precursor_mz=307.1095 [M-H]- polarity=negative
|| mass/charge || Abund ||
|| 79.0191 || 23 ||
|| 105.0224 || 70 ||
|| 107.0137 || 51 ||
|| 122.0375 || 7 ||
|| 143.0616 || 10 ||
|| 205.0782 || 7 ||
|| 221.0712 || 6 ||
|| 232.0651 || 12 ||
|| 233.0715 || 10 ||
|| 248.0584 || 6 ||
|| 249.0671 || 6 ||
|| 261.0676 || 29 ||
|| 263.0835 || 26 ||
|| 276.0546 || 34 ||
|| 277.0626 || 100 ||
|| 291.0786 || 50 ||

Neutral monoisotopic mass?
308.1161
Formula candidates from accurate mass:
C12H21ClF4O2 (+0.5 ppm), C18H16N2O3 (+2.2 ppm), C13H17ClN6O (+5.0 ppm), C11H13FN8O2 (+7.2 ppm), C13H14F2N6O (-9.5 ppm); 44 CHNOPSFCl formulas within 10 ppm
Give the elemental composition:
C18H16N2O3
Number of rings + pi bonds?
12
Give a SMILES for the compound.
COc1ccc(C(=O)Nc2cnc3ccccc3c2)cc1OC
Which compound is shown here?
3,4-dimethoxy-N-(quinolin-3-yl)benzamide
MS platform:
Bruker timsTOF Pro 2
CE:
40 eV
Collision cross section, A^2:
178.4
